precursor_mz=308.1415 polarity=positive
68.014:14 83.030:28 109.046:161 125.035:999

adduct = [M+H]+
formula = C15H18FN3O3
smiles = Cn1nc(C(=O)NC(C)(CO)Cc2ccccc2F)cc1O
instrument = Bruker timsTOF Pro 2
collision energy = 60 eV
ccs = 168.6
